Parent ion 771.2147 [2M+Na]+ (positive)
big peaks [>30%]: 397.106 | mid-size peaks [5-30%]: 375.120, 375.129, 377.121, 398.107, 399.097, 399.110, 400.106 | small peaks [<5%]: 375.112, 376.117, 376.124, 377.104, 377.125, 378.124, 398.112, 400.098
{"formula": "C18H19ClN4O3", "instrument": "Bruker timsTOF Pro 2", "collision_energy": "20 eV", "ccs": "256.8"}
